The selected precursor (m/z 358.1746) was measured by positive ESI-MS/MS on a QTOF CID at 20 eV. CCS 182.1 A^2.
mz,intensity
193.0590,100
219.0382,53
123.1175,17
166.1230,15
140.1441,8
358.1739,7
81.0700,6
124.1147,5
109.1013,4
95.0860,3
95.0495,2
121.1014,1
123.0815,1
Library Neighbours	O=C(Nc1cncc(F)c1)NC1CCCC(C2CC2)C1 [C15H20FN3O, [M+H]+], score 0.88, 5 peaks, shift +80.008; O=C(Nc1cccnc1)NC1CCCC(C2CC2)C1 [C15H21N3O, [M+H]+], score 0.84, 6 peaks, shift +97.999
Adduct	[M+H]+
Neutral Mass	357.1664
Formula	C17H22F3N3O2
Smiles	CC(C)C1N(C(=O)Nc2cccn(CC(F)(F)F)c2=O)CC12CCC2
